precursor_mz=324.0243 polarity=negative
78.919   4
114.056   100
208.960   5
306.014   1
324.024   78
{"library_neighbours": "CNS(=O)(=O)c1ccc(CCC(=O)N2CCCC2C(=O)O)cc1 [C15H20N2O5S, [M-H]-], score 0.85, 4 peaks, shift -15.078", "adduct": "[M-H]-", "formula": "C14H16BrNO3", "fragments": "208.960 C9H6BrO-; 114.056 C5H8NO2-; 78.919 Br-", "diagnostic_ions": "78.919 = bromide", "smiles": "O=C(O)C1CCCN1C(=O)CCc1ccc(Br)cc1", "name": "1-[3-(4-bromophenyl)propanoyl]pyrrolidine-2-carboxylic acid", "instrument": "Bruker timsTOF Pro 2", "collision_energy": "20 eV", "ccs": "169.6"}
